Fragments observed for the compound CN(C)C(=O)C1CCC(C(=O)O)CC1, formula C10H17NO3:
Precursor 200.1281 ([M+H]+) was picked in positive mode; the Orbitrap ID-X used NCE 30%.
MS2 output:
<154.1227, 100> <C9H16NO+>|<72.0444, 75> <C3H6NO+>|<182.1178, 39> <C10H16NO2+>
